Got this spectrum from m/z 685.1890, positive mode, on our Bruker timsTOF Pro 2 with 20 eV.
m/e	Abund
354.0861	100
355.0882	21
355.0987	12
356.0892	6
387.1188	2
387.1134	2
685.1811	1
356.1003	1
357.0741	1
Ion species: [2M+Na]+. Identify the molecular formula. C16H17N3O3S.
